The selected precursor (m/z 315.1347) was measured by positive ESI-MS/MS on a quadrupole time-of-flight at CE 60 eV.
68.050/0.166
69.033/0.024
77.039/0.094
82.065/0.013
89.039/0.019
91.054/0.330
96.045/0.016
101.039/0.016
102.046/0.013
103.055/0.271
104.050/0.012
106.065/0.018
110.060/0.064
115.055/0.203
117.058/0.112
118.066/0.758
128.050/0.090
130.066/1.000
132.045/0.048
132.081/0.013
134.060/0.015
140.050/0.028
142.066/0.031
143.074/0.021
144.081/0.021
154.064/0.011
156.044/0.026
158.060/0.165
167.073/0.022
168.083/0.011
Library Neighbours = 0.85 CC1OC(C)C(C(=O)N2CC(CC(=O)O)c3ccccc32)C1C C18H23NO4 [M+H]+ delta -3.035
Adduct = [M+H]+
Formula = C17H18N2O4
Fragments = 130.066 C9H8N+, 118.066 C8H8N+, 91.054 C7H7+
Diagnostic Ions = 91.054 = benzyl/tropylium, 77.039 = phenyl
Groups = carboxylic acid, amide, benzene ring
Smiles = Cc1noc(C)c1CC(=O)N1CC(CC(=O)O)c2ccccc21
